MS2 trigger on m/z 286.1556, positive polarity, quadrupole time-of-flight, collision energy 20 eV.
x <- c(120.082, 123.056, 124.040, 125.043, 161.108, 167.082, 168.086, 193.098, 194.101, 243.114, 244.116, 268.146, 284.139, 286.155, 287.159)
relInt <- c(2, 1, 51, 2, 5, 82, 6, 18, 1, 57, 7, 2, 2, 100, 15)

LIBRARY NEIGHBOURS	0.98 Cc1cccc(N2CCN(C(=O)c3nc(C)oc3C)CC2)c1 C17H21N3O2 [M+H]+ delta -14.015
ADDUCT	[M+H]+
CANDIDATE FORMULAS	C16H19N3O2 (+2.1 ppm), C10H21F2N3O4 (-5.9 ppm), C9H16FN9O (+7.5 ppm); 21 CHNOPSFCl formulas within 10 ppm
FORMULA	C16H19N3O2
FRAGMENTS	243.114 C14H15N2O2+, 193.098 C10H13N2O2+, 167.082 C8H11N2O2+, 161.108 C10H13N2+, 124.040 C6H6NO2+
SMILES	Cc1oc(C)nc1C(=O)N1CCN(c2ccccc2)CC1
